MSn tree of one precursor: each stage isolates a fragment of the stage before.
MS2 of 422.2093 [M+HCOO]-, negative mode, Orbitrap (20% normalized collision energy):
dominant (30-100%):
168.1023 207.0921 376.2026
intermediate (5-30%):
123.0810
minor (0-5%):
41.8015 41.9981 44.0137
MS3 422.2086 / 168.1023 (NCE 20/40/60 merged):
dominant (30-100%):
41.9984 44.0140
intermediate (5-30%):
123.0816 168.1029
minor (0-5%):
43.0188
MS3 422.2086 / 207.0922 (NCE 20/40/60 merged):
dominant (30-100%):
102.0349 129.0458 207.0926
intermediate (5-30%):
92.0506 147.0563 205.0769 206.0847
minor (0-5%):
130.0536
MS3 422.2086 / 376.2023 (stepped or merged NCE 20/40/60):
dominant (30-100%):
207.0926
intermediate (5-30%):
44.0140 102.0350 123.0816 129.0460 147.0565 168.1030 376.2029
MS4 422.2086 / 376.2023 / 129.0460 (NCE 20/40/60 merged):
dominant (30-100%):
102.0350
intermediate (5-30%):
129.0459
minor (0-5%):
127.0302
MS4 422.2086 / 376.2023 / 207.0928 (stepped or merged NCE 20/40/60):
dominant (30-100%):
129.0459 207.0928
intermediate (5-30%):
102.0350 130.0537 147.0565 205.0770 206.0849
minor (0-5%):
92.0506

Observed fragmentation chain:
C24H28N3O4-, minus C15H14N2O2 gives C9H14NO2-
C24H28N3O4-, minus C10H17NO4 gives C14H11N2-
C24H28N3O4-, minus CH2O2 gives C23H26N3O2-, minus C15H21NO2 gives C8H5N2-
C24H28N3O4-, minus CH2O2 gives C23H26N3O2-, minus C9H15NO2 gives C14H11N2-
{"formula": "C23H27N3O2", "smiles": "O=C(NC1CCCCCC1CO)C(c1ccccc1)n1cnc2ccccc21"}
